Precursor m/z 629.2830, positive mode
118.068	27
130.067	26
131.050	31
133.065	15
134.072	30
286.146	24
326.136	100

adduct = [2M+Na]+
formula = C17H21NO4
precursor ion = C34H42N2NaO8+
smiles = COCC1(C(=O)O)CCCN(C(=O)C2Cc3ccccc32)C1
name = 1-{bicyclo[4.2.0]octa-1,3,5-triene-7-carbonyl}-3-(methoxymethyl)piperidine-3-carboxylic acid
instrument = Bruker timsTOF Pro 2
collision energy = 60 eV
ccs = 285.2
